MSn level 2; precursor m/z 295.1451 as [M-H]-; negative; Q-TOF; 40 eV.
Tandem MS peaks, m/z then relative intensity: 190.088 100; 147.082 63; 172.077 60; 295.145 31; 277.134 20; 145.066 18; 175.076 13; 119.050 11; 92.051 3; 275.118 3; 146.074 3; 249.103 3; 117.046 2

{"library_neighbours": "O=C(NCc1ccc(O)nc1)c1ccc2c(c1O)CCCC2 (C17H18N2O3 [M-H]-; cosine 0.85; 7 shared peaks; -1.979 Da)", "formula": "C18H20N2O2", "precursor_ion": "C18H19N2O2-", "fragments": "277.134 C18H17N2O-, 190.088 C11H12NO2-, 175.076 C11H11O2-, 172.077 C11H10NO-, 147.082 C10H11O-, 145.066 C10H9O-, 119.050 C8H7O-, 92.051 C6H6N-", "neutral_losses": "H2O (water) to 277.134", "smiles": "Cc1cnccc1CNC(=O)c1ccc2c(c1O)CCCC2", "name": "1-hydroxy-N-[(3-methylpyridin-4-yl)methyl]-5,6,7,8-tetrahydronaphthalene-2-carboxamide"}
